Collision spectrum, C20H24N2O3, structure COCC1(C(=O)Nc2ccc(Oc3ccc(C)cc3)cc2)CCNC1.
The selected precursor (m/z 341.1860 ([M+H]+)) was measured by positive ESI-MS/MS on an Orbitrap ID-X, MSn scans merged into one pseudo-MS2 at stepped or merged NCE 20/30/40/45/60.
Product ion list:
53.0385 (rel. 10.1)(C4H5+) 55.0541 (rel. 12.5)(C4H7+) 67.0415 (rel. 7.4)(C4H5N+) 82.0649 (rel. 11.3)(C5H8N+) 83.0490 (rel. 22.3)(C5H7O+) 91.0541 (rel. 14.0)(C7H7+) 104.0493 (rel. 17.5)(C7H6N+) 105.0572 (rel. 15.1) 110.0599 (rel. 47.2)(C6H8NO+) 131.0728 (rel. 8.2)(C9H9N+) 154.0650 (rel. 22.1)(C11H8N+) 172.0756 (rel. 16.7)(C11H10NO+) 202.0861 (rel. 12.3)(C12H12NO2+) 212.1069 (rel. 100.0)(C14H14NO+) 280.1333 (rel. 11.8)(C18H18NO2+) 341.1860 (rel. 8.2)(C20H25N2O3+)
